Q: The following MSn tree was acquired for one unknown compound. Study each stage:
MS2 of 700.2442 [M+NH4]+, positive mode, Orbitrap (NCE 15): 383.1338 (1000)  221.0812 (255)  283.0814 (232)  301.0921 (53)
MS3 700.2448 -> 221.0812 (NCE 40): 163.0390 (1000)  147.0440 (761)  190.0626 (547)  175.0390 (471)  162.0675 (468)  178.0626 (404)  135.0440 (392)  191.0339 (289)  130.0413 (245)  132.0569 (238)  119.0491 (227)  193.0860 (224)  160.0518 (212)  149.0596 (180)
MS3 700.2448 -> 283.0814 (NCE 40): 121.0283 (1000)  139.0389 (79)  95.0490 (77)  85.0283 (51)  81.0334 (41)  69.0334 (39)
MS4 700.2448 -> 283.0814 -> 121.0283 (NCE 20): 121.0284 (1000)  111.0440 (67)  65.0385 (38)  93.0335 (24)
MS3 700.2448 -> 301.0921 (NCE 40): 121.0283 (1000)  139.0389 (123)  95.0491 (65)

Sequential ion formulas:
C31H42NO17+ -(C19H29NO13)-> C12H13O4+
C31H42NO17+ -(C18H27NO10)-> C13H15O7+ -(C6H10O5)-> C7H5O2+
C31H42NO17+ -(C18H25NO9)-> C13H17O8+
FORMULA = C31H38O17
CLASS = Phenylpropanoids and polyketides > Cinnamic acids and derivatives > Hydroxycinnamic acids and derivatives
SMILES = O1C(CO)C(O)C(OC(=O)C=Cc2cc(OC)c(OC)c(OC)c2)C1(CO)OC1OC(COC(=O)c2ccc(O)cc2)C(O)C(O)C1O
NAME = Tenuifoliside A
REPORTED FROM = Polygala tenuifolia, Polygala sibirica
